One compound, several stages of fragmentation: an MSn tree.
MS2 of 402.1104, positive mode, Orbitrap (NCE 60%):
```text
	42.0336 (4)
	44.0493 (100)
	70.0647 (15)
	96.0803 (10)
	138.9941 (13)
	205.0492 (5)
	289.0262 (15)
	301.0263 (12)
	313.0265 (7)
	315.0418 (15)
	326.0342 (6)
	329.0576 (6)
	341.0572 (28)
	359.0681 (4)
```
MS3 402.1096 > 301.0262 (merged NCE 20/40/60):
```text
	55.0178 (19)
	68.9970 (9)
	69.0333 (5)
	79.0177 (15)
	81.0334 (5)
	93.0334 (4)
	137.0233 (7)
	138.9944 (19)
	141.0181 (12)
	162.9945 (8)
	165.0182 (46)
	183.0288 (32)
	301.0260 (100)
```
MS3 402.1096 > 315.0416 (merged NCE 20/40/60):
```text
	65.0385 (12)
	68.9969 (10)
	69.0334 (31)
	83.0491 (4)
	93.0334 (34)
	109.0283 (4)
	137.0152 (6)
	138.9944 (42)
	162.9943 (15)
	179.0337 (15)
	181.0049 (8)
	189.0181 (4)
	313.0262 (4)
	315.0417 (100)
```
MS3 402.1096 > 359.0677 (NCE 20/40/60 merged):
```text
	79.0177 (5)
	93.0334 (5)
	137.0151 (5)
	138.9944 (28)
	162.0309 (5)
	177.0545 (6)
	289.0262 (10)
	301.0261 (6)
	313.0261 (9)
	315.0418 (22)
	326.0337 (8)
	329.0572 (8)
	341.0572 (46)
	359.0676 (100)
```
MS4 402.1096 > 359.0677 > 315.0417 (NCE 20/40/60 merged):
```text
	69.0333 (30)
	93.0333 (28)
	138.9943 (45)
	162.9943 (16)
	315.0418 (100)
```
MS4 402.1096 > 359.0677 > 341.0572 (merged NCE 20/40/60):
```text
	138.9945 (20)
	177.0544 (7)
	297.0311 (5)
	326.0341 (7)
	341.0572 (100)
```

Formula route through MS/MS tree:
C21H21ClNO5+ -(C5H11NO)-> C16H10ClO4+
C21H21ClNO5+ -(C4H9NO)-> C17H12ClO4+
C21H21ClNO5+ -(C2H5N)-> C19H16ClO5+ -(C2H4O)-> C17H12ClO4+
C21H21ClNO5+ -(C2H5N)-> C19H16ClO5+ -(H2O)-> C19H14ClO4+
{"adduct": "[M+H]+", "formula": "C21H20ClNO5", "class": "Phenylpropanoids and polyketides > Flavonoids > Flavones", "smiles": "CN1CCC(c2c(O)cc(O)c3c(=O)cc(-c4ccccc4Cl)oc23)C1CO", "name": "riviciclib"}
